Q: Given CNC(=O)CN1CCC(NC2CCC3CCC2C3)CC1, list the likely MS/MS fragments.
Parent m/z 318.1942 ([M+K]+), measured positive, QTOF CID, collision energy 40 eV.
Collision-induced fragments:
# Abundant [30-100%]
110.097 [C7H12N+] 161.108 [C10H13N2+] 95.061 [C5H7N2+] 149.108 [C9H13N2+] 110.024 [C3H7KN2+] 82.029 [C4H4NO+] 135.092 [C8H11N2+] 97.089 [C6H11N+]
